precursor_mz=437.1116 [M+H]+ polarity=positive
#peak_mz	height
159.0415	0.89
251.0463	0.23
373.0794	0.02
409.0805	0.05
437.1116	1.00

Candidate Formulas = C21H16F4N2O4 (-0.7 ppm), C19H21FN4O3S2 (+0.9 ppm), C18H17FN4O8 (+2.9 ppm), C16H19F3N4O5S (+3.4 ppm); 149 CHNOPSFCl formulas within 5 ppm
Formula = C21H16F4N2O4
Fragments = 409.0805 C19H13F4N2O4+; 251.0463 C11H8FN2O4+; 159.0415 C8H6F3+
Smiles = CCOC(=O)c1nn(-c2ccc(F)cc2)c(=O)cc1OCc1cccc(C(F)(F)F)c1
Instrument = Orbitrap ID-X
Collision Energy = NCE 20
